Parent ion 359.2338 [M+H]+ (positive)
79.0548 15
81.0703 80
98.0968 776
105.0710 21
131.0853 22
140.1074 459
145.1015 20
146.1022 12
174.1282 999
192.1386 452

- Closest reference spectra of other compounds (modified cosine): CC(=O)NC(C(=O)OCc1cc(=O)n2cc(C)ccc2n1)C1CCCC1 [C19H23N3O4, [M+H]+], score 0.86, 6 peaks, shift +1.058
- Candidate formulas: C21H30N2O3 (+2.5 ppm), C11H28F2N8O3 (+3.6 ppm), C21H30F4 (-5.1 ppm); 29 CHNOPSFCl formulas within 10 ppm
- Formula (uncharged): C21H30N2O3
- Which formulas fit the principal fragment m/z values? 174.1282 C12H16N+, 140.1074 C8H14NO+, 98.0968 C6H12N+
- Which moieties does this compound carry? amide; alcohol; benzene ring; piperidine
- Structure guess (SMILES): CC(=O)NC(C(=O)N1CCC(c2ccccc2CO)CC1)C1CCCC1
- Instrument: Bruker timsTOF Pro 2
- Which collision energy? 40 eV
- CCS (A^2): 193.3
